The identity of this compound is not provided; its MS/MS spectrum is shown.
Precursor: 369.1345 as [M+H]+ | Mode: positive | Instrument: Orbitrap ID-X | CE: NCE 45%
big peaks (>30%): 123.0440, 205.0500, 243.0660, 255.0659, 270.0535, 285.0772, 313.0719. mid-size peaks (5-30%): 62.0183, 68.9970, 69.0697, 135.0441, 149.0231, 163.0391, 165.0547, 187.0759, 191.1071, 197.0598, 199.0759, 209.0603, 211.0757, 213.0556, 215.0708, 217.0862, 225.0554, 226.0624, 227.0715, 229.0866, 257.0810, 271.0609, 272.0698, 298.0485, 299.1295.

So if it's [M+H]+, the molecule itself is 369.1345 - 1.0073 = 368.1272 Da.
Q: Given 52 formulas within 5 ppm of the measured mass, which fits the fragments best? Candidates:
C14H20N6O4S +1.5 ppm, 94%
C12H22FN4O6P +3.1 ppm, 81%
C21H20O6 +3.4 ppm, 99%
With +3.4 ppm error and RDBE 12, C21H20O6 fits the fragments better than the alternatives.
Main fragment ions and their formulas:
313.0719 C17H13O6+, loss of butene (C4H8)
285.0772 C16H13O5+, loss of C5H8O
270.0535 C15H10O5+, loss of C6H11O
243.0660 C14H11O4+, loss of C7H10O2
205.0500 C11H9O4+, loss of C10H12O2
Annotation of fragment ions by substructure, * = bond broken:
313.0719 *Cc1c(O)cc2oc(=O)c(-c3ccc(O)cc3O)cc2c1OC
270.0535 *c1c(O)cc2oc(=O)c(-c3ccc(O)cc3O)cc2c1*
205.0500 *Cc1c(O)cc2oc(=O)c(*)cc2c1OC
Natural-product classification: Shikimates and Phenylpropanoids; Coumarins; Simple coumarins
Reported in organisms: Glycyrrhiza uralensis, Glycyrrhiza glabra and others
Name: Glycycoumarin; Formula: C21H20O6; SMILES: COc1c(CC=C(C)C)c(O)cc2oc(=O)c(-c3ccc(O)cc3O)cc12
